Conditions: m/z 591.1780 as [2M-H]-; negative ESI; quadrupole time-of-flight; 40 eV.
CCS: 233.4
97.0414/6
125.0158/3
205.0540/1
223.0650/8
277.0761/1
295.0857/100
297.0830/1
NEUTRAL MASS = 296.0928
FORMULA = C14H17ClN2O3
PRECURSOR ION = C28H33Cl2N4O6-
FRAGMENTS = 295.0857 C14H16ClN2O3-, 223.0650 C11H12ClN2O-, 97.0414 C4H5N2O-
RDBE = 7
SMILES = O=C(O)CCN1CCN(Cc2ccc(Cl)cc2)C(=O)C1
